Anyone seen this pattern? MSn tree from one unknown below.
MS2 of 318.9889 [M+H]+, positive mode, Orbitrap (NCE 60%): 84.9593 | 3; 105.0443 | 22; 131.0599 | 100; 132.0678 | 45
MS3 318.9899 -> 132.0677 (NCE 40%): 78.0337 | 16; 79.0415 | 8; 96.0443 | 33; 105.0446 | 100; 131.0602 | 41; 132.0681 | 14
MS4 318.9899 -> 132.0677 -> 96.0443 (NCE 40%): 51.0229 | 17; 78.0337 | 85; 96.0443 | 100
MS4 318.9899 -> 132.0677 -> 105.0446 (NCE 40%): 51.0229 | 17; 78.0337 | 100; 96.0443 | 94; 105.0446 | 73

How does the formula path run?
C14H12BrN2S+ -(C6H4BrS)-> C8H8N2+ -(C2H3)-> C6H5N2+
1. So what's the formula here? C14H11BrN2S
2. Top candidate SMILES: Brc1ccc(SCc2cn3ccccc3n2)cc1
